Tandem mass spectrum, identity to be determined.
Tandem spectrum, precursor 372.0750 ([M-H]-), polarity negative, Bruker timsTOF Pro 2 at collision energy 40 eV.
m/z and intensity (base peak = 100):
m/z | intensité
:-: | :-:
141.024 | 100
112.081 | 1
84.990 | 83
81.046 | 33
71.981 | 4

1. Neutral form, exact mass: 373.0820
2. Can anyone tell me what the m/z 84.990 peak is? CF3O-
3. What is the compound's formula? C14H14F3N5O2S
4. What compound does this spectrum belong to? 2-[(1-cyclopropyl-1H-1,2,3,4-tetrazol-5-yl)sulfanyl]-N-{[2-(trifluoromethoxy)phenyl]methyl}acetamide
5. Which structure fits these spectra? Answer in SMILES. O=C(CSc1nnnn1C1CC1)NCc1ccccc1OC(F)(F)F
